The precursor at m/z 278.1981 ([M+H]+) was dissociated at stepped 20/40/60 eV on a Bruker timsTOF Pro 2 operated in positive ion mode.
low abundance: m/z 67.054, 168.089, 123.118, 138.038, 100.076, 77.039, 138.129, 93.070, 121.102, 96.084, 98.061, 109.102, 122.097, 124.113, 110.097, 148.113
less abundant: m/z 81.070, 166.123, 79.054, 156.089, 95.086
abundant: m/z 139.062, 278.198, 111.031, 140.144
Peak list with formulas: 140.144 C9H18N+; 139.062 C5H7N4O+; 111.031 C3H3N4O+
Elemental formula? C14H23N5O
Determine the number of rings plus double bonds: 6
Functional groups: urea; piperidine
What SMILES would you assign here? CCn1cc(NC(=O)N2CCC(C)C3(CCC3)C2)nn1
